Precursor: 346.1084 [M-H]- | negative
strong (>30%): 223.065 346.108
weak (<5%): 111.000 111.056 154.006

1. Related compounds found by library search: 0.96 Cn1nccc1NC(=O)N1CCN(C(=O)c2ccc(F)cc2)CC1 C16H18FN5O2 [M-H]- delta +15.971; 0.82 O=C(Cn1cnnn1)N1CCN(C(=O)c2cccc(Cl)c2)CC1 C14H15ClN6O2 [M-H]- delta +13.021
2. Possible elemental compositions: C13H27ClFNO2S2 (+0.3 ppm), C16H18ClN5O2 (+2.2 ppm), C11H23FNO8P (+3.3 ppm), C19H14FN5O (-7.4 ppm); 77 CHNOPSFCl formulas within 10 ppm
3. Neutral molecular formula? C16H18ClN5O2
4. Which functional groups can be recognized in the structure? amide, urea, benzene ring, piperazine, pyrazole, aryl chloride
5. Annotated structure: Cn1nccc1NC(=O)N1CCN(C(=O)c2cccc(Cl)c2)CC1
6. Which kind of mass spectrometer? Bruker timsTOF Pro 2
7. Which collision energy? 20/40/60 eV combined
8. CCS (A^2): 189.4
